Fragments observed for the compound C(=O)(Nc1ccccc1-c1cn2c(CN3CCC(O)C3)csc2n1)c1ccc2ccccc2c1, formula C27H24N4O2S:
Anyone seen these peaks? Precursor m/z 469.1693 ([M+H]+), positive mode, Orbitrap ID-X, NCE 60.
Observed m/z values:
145.0646|32  155.0489|100(C11H7O+)
